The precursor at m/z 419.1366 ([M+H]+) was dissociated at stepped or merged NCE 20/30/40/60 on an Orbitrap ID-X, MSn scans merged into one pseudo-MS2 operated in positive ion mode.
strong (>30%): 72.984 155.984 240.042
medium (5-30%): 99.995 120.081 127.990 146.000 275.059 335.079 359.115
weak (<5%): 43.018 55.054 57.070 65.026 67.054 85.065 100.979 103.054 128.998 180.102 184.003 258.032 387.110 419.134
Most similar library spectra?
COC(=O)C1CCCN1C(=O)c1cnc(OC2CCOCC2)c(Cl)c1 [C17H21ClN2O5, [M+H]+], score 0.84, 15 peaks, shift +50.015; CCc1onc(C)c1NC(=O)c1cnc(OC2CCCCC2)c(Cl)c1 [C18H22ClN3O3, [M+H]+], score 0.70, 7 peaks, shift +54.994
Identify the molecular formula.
C21H23ClN2O5
Ion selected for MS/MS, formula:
C21H24ClN2O5+
What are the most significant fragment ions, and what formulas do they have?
359.115 C19H20ClN2O3+, 335.079 C16H16ClN2O4+, 275.059 C14H12ClN2O2+, 240.042 C11H11ClNO3+, 155.984 C6H3ClNO2+
Structure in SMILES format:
COC(=O)C(Cc1ccccc1)NC(=O)c1cnc(OC2CCOCC2)c(Cl)c1
